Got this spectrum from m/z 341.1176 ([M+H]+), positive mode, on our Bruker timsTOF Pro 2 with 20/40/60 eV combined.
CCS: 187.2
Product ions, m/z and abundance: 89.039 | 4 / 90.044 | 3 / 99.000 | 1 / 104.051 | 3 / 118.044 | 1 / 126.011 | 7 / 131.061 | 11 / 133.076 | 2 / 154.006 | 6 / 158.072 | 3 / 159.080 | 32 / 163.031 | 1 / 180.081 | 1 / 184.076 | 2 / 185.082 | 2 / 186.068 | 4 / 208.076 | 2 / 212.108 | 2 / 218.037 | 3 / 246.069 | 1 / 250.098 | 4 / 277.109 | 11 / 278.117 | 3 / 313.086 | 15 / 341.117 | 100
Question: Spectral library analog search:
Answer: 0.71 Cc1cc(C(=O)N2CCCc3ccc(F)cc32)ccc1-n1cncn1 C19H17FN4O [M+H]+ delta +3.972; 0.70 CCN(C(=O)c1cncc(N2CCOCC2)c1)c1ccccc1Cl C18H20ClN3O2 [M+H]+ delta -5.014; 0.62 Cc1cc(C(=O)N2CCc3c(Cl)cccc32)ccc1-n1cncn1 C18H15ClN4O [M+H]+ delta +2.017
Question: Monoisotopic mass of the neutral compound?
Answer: 340.1091
Question: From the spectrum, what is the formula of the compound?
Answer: C18H17ClN4O
Question: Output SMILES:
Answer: CCN(C(=O)c1ccc(-n2cncn2)c(C)c1)c1ccccc1Cl
